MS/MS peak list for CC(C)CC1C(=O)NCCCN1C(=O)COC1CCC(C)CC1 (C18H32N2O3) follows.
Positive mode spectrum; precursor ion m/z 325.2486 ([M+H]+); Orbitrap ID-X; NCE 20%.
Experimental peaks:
strong (>30%): 229.155 [C11H21N2O3+] 201.160 [C10H21N2O2+]
medium (5-30%): 116.071 [C5H10NO2+] 97.101 [C7H13+] 186.113 [C9H16NO3+]
weak (<5%): 171.149 [C9H19N2O+] 55.054 [C4H7+] 211.145 [C11H19N2O2+] 325.249 [C18H33N2O3+]
